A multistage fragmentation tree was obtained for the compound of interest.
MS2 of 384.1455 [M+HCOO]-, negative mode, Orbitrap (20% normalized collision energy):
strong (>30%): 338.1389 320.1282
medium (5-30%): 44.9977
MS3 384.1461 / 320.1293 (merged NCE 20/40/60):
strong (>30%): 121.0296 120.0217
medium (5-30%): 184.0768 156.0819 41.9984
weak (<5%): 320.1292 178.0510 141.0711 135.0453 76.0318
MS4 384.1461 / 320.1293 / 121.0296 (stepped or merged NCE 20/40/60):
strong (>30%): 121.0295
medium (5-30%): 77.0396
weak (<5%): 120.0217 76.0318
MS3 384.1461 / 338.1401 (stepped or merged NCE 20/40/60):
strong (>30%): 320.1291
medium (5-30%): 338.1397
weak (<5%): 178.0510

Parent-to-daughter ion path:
C21H22NO6-, minus CH4O3 gives C20H18NO3-, minus C13H13NO gives C7H5O2-
C21H22NO6-, minus CH2O2 gives C20H20NO4-
Question: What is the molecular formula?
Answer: C20H21NO4
Question: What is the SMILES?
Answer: COC(=O)c1ccc(C(=O)NCC2(O)CCc3ccccc3C2)cc1
